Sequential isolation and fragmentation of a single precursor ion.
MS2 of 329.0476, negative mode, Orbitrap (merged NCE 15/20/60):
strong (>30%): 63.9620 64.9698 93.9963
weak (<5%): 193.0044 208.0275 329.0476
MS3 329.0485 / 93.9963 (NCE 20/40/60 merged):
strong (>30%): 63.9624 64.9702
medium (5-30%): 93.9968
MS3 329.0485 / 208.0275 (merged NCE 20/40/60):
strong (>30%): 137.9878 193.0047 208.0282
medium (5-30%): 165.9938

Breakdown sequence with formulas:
C12H14ClN4O3S-, minus C11H10ClN3O gives CH4NO2S-
C12H14ClN4O3S-, minus C3H7NO2S gives C9H7ClN3O-
How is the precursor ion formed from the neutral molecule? [M-H]-
Give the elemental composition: C12H15ClN4O3S
Can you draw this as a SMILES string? CNS(=O)(=O)CCn1cc(-c2ccc(OC)cc2Cl)nn1
